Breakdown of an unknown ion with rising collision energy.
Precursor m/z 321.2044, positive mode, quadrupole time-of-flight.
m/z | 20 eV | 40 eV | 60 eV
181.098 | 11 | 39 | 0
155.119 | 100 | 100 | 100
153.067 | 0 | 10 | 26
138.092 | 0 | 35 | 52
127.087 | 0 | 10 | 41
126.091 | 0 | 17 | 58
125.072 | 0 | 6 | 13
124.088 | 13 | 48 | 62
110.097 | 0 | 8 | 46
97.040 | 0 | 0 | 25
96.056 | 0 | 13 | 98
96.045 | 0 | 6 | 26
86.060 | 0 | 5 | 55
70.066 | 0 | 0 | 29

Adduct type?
[M+H]+
Write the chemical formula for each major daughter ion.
181.098 C9H13N2O2+, 155.119 C8H15N2O+, 153.067 C7H9N2O2+, 138.092 C8H12NO+, 127.087 C6H11N2O+, 126.091 C7H12NO+, 125.072 C6H9N2O+, 124.088 C6H10N3+
Elemental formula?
C15H24N6O2
Translate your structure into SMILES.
CCn1nc(C)c(CNC(=O)N2CCC(N3CCCC3=O)C2)n1
